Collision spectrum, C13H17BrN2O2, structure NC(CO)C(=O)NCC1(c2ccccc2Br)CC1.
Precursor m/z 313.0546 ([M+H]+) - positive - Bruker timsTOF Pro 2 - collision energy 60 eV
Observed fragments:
101.0391,30
102.0462,107
115.0545,605
117.0571,34
127.0551,65
128.0624,377
129.0700,1000
131.0853,26
132.0813,43
168.9649,74
CCS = 162.9
